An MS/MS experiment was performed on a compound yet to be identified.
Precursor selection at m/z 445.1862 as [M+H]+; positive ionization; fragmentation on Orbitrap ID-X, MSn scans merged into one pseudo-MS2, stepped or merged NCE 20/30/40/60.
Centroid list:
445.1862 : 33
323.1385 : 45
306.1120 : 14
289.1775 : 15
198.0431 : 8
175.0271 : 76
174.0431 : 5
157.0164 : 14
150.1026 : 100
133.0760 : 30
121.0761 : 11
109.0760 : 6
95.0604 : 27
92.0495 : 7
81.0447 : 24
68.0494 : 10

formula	C20H25ClN8O2
smiles	CCc1n[nH]c(C(=O)N2CC(NC(=O)CCc3cn[nH]c3)C(c3cnn(C)c3)C2)c1Cl
